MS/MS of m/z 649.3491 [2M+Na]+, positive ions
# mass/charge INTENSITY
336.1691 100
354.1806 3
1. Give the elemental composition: C18H23N3O2
2. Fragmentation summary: 336.1691 C18H23N3NaO2+
3. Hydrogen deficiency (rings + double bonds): 9
4. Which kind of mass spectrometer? Bruker timsTOF Pro 2
5. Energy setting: 40 eV
6. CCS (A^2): 257.6
